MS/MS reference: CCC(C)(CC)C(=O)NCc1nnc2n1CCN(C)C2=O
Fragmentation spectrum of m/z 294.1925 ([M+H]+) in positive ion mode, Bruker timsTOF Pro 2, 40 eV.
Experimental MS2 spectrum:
| m/z | rel. int. |
|---|---|
| 153.078 | 100 |
| 294.193 | 45 |
| 250.131 | 41 |
| 180.089 | 12 |
| 85.102 | 9 |
| 182.105 | 8 |
| 128.083 | 6 |
| 111.056 | 6 |
